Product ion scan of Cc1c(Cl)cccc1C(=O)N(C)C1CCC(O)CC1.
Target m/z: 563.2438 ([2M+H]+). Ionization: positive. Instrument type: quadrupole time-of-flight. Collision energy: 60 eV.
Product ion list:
mz=79.055 int=0.08
mz=81.071 int=0.12
mz=127.031 int=0.05
mz=147.044 int=0.20
mz=153.011 int=0.31
mz=184.053 int=1.00
mz=264.112 int=0.03
mz=282.126 int=0.18
